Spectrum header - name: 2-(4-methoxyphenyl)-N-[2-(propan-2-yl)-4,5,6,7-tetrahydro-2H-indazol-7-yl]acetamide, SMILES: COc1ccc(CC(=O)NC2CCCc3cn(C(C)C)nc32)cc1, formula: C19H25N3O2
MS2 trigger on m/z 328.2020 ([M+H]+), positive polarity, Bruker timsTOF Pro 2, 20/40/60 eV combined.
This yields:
{94.066 ... 8, 121.077 ... 66, 163.124 ... 100, 328.203 ... 7}
